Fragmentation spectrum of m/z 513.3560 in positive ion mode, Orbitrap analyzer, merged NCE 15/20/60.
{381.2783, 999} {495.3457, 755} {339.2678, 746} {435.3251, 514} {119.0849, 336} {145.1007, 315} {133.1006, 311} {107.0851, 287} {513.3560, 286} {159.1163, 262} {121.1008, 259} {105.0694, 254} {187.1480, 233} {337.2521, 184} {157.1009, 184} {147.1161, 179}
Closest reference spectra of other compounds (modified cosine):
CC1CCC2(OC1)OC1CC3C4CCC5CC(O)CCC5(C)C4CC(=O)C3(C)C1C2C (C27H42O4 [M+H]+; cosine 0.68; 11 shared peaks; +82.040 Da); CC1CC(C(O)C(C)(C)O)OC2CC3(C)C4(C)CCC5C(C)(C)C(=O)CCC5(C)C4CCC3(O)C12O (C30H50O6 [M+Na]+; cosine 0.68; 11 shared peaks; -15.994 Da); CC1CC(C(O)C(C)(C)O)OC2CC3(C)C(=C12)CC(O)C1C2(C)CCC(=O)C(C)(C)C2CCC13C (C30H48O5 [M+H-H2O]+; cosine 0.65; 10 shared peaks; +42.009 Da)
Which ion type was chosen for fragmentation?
[M+H-H2O]+
Monoisotopic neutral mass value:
530.3607
Q: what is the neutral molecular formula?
C32H50O6
For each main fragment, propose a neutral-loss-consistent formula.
495.3457 C32H47O4+; 435.3251 C30H43O2+; 381.2783 C26H37O2+; 339.2678 C24H35O+; 119.0849 C9H11+
Neutral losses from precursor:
H2O (water) to 495.3457
Pathway, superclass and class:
Terpenoids / Triterpenoids / Fusidane triterpenoids
Identify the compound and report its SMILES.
CC(=O)OC(C1CC(C)C2=C3CC(O)C4C5(C)CCC(=O)C(C)(C)C5CCC4(C)C3(C)CC2O1)C(C)(C)O
So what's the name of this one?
Alisol F 24-acetate
